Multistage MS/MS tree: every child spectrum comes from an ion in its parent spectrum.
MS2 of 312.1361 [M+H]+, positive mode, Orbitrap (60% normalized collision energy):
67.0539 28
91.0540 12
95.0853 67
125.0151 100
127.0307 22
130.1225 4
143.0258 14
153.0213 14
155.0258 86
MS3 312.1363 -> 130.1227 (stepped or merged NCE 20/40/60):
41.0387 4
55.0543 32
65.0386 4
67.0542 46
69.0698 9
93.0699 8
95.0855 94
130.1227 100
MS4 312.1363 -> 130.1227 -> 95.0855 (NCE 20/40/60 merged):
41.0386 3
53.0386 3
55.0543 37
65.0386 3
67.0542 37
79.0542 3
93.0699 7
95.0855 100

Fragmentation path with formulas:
C16H23ClNO3+ -(C9H7ClO2)-> C7H16NO+ -(H5NO)-> C7H11+
{"formula": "C16H22ClNO3", "smiles": "COc1ccc(Cl)cc1CC(=O)NC1CCCCC1CO"}
